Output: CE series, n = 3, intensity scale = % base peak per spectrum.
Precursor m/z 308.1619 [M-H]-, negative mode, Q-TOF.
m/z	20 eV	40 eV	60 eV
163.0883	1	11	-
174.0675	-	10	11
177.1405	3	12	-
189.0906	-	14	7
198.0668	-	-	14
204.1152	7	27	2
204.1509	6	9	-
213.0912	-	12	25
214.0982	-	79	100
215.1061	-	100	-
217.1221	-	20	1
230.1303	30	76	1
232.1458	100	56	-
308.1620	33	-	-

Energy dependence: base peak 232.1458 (C13H18N3O-) at low CE -> 214.0982 (C12H12N3O-) at high CE.
Question: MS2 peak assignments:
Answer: 232.1458 C13H18N3O-, 230.1303 C13H16N3O-, 214.0982 C12H12N3O-, 204.1152 C11H14N3O-, 198.0668 C11H8N3O-, 174.0675 C9H8N3O-, 163.0883 C9H11N2O-
Question: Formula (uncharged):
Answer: C15H23N3O4
Question: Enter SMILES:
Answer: COCC1(C(=O)O)CCCN1C(=O)c1cn(C)nc1C(C)C
